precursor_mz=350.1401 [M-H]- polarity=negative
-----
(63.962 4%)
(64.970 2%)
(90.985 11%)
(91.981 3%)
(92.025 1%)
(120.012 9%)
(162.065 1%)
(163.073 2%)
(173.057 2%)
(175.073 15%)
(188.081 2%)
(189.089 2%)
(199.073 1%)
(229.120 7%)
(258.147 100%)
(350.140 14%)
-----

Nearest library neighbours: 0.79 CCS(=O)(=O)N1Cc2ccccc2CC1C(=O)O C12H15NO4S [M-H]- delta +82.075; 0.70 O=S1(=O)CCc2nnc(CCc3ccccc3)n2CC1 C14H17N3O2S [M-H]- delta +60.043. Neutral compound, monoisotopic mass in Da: 351.1477. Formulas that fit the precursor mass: C14H21N7O2S (-1.0 ppm), C8H24Cl2FN9O (+2.5 ppm), C13H25N3O6S (+2.8 ppm), C16H30ClNOS2 (+4.7 ppm), C19H26FNS2 (-4.8 ppm); 28 CHNOPSFCl formulas within 5 ppm. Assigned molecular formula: C14H21N7O2S. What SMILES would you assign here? C1CN(c2nnc(-c3ccn[nH]3)n2C)CCC1N1CCCS1(=O)=O. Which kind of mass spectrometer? Orbitrap ID-X. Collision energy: NCE 45.
